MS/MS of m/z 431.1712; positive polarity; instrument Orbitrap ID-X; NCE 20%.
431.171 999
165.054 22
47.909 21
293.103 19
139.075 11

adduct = [M+H]+
formula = C24H22N4O4
smiles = COc1ccc(C(=O)Nc2ccc(-n3c(C)nc4ncccc4c3=O)cc2C)cc1OC
